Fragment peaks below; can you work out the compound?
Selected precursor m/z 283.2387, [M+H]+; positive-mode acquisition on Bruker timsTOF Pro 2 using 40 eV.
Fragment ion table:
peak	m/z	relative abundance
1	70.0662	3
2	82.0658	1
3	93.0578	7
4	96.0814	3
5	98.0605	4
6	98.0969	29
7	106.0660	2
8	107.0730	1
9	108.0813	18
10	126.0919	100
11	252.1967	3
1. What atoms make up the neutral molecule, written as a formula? C16H30N2O2
2. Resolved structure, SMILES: CCCOC1CCCN(C(=O)C2CCN(C)CC2)CC1
3. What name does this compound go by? 1-(1-methylpiperidine-4-carbonyl)-4-propoxyazepane
